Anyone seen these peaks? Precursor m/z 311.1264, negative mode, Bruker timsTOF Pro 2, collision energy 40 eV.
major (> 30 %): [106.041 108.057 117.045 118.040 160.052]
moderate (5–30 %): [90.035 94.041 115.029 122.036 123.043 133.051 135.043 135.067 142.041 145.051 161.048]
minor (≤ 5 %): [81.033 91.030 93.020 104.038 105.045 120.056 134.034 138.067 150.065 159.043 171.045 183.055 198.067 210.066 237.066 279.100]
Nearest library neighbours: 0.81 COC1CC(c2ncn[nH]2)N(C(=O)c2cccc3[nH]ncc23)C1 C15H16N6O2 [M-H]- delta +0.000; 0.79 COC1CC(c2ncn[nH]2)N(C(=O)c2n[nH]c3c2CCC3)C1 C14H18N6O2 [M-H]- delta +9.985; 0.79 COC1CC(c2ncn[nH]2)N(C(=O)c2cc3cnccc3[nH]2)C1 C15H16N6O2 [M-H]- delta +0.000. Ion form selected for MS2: [M-H]-. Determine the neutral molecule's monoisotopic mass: 312.1335. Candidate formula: C15H16N6O2. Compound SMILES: COC1CC(c2ncn[nH]2)N(C(=O)c2cc3cccn3cn2)C1.
